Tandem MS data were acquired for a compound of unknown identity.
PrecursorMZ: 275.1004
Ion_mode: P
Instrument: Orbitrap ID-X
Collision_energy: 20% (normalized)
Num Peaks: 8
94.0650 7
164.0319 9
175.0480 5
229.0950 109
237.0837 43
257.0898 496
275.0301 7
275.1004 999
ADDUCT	[M+H]+
FORMULA	C12H13F3N2O2
SMILES	O=C(O)C1CCCN(c2ncccc2C(F)(F)F)C1
